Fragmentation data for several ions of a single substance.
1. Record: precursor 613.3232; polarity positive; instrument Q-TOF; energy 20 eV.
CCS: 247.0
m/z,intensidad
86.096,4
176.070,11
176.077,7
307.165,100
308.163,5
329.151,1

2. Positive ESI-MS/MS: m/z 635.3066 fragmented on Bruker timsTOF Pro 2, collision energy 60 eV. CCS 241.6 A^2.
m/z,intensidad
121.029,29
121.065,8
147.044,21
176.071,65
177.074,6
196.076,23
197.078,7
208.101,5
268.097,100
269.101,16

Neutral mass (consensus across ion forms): 306.1580 from 613.3232 as [2M+H]+, 306.1587 from 635.3066 as [2M+Na]+
Formula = C16H22N2O4
Fragments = from the [2M+H]+ precursor, 307.165 C16H23N2O4+, 176.070 C10H10NO2+, 86.096 C5H12N+
Smiles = CCCCC(NC(=O)c1cc(NC(C)=O)ccc1C)C(=O)O
